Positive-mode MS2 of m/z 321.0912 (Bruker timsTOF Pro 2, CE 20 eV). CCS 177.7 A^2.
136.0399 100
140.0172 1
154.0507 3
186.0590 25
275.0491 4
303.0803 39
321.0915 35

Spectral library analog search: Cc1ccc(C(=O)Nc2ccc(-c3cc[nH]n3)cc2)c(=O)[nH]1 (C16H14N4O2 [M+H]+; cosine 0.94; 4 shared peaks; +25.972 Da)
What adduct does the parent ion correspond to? [M+H]+
Which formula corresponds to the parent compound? C15H16N2O4S
How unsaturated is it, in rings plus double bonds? 9
Annotated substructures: ester, amide, pyridine, thiophene
Report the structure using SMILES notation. CCOC(=O)c1sc(NC(=O)c2c[nH]c(C)cc2=O)cc1C
Annotated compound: ethyl 3-methyl-5-(6-methyl-4-oxo-1,4-dihydropyridine-3-amido)thiophene-2-carboxylate
